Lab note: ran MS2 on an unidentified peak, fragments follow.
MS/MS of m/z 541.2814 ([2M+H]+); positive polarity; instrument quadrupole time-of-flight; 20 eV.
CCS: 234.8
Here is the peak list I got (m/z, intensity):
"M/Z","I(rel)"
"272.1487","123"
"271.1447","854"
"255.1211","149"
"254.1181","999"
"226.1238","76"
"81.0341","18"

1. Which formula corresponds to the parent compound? C16H18N2O2
2. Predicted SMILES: CC1c2ccccc2CCN1C(=O)c1ccc(CN)o1
